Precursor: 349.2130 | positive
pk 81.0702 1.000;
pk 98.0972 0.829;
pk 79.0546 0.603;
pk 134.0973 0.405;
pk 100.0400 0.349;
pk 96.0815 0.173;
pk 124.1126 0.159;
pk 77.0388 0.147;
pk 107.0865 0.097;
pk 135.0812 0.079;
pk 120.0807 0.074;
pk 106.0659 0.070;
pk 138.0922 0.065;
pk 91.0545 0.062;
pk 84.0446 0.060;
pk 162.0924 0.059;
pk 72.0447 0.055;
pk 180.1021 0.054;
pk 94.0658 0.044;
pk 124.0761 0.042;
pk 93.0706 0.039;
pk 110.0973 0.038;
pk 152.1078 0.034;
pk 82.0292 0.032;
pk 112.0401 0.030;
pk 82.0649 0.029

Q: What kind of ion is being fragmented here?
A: [M+H]+
Q: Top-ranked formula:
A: C19H28N2O4
Q: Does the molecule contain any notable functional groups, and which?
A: carboxylic acid, amide, pyrrolidine
Q: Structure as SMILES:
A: CC(C)(C)c1cnc(CCC(=O)N2C(C(=O)O)CC3CCCCC32)o1
Q: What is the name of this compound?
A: 1-[3-(5-tert-butyl-1,3-oxazol-2-yl)propanoyl]-octahydro-1H-indole-2-carboxylic acid
Q: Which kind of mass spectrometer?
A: Bruker timsTOF Pro 2
Q: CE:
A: 60 eV
Q: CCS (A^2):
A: 189.3
